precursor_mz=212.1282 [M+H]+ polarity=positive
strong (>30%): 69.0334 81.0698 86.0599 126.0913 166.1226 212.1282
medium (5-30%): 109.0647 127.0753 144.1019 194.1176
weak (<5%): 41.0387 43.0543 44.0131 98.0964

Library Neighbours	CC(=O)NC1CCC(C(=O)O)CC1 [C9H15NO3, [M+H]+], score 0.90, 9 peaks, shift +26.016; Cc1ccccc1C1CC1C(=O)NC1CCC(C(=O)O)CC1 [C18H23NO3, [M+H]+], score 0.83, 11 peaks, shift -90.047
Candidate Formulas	C11H17NO3 (+0.4 ppm), C9H19F2NS (+1.4 ppm), C6H18ClN5O (+4.4 ppm)
Formula	C11H17NO3
Fragments	166.1226 C10H16NO+; 126.0913 C7H12NO+; 86.0599 C4H8NO+
Neutral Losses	CH2O2 (formic acid (or H2O + CO)) to 166.1226
Smiles	O=C(O)C1CCC(NC(=O)C2CC2)CC1
Instrument	Orbitrap ID-X
Collision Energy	NCE 20
